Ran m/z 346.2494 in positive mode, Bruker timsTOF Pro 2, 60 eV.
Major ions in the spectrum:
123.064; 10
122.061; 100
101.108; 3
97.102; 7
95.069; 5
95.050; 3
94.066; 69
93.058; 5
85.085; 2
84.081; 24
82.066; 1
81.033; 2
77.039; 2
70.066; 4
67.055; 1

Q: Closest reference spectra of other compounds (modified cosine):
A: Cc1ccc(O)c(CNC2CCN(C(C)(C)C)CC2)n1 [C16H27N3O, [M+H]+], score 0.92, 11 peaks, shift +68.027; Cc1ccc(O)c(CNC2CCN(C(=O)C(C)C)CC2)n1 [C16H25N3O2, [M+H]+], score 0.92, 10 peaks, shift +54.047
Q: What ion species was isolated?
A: [M+H]+
Q: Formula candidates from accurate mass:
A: C20H31N3O2 (+1.4 ppm), C15H32ClN7 (+3.9 ppm), C15H29F2N7 (-9.1 ppm), C16H27N9 (+9.2 ppm), C17H32F5N (-9.8 ppm); 14 CHNOPSFCl formulas within 10 ppm
Q: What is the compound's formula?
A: C20H31N3O2
Q: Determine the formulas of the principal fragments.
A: 122.061 C7H8NO+; 97.102 C7H13+; 94.066 C6H8N+; 93.058 C6H7N+; 84.081 C5H10N+; 70.066 C4H8N+
Q: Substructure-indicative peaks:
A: 84.081 = tetrahydropyridinium (piperidine type)
Q: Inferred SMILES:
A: Cc1ccc(O)c(CN2CCC(NC(=O)CC3CCCCC3)CC2)n1
